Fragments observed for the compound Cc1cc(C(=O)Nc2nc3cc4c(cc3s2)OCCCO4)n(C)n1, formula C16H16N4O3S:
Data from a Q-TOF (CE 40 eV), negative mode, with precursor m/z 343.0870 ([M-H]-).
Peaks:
163.0624:100 177.0125:47[C8H5N2OS-] 190.9949:25 286.0549:80 299.0604:96[C14H11N4O2S-] 300.0671:62 313.0757:73[C15H13N4O2S-] 343.0882:19[C16H15N4O3S-]
Ion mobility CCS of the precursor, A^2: 198.9
